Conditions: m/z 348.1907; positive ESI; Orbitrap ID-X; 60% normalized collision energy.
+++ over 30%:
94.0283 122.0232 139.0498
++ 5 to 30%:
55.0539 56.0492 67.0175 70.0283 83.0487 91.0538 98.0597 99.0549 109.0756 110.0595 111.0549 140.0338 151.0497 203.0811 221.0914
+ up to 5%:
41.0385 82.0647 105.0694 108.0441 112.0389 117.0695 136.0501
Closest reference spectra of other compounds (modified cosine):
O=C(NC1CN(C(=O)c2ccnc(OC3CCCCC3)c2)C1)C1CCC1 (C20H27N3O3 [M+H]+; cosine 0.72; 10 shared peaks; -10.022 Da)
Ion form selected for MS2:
[M+H]+
Based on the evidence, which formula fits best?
C18H25N3O4
Assigned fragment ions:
139.0498 C6H7N2O2+; 122.0232 C6H4NO2+; 109.0756 C6H9N2+; 98.0597 C5H8NO+; 94.0283 C5H4NO+
Structure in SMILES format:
NC(=O)C1(O)CCN(C(=O)c2ccnc(OC3CCCCC3)c2)CC1
